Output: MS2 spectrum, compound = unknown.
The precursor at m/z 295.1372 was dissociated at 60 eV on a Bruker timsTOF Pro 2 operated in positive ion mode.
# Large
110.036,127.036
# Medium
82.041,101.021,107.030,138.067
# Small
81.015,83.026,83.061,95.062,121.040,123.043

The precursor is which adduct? [M+H]+
What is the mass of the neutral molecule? 294.1292
Elemental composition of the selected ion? C14H17F2N4O+
Key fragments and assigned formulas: 138.067 C6H8N3O+, 127.036 C7H5F2+, 110.036 C4H4N3O+
Fragment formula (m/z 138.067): C6H8N3O+
Which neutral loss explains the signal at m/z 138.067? C8H9F2N
Which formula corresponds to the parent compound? C14H16F2N4O
Calculate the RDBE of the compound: 8
Which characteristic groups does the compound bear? urea, benzene ring, pyrazole, aryl fluoride
Resolved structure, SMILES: CCn1cc(NC(=O)N(C)Cc2ccc(F)cc2F)cn1
